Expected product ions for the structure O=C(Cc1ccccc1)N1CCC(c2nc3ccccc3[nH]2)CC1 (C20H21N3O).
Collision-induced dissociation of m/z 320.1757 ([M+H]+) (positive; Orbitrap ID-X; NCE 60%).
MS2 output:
strong [> 30 %] | 91.0539 [C7H7+] 185.1073 [C12H13N2+] 202.1338 [C12H16N3+]
medium [5–30 %] | 82.0648 [C5H8N+] 107.0601 119.0600 [C7H7N2+] 200.1181 [C12H14N3+]
weak [≤ 5 %] | 159.0915 [C10H11N2+]
